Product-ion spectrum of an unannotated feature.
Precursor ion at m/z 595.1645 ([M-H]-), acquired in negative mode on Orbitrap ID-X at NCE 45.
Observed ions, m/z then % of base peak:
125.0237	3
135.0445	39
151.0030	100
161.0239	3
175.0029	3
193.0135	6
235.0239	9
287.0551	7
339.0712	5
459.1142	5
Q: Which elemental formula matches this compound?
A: C27H32O15
Q: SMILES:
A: CC1OC(OC2C(Oc3cc(O)c4c(c3)OC(c3ccc(O)c(O)c3)CC4=O)OC(CO)C(O)C2O)C(O)C(O)C1O
Q: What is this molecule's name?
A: Neoeriocitrin
Q: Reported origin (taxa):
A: Citrus maxima, Citrus trifoliata and others
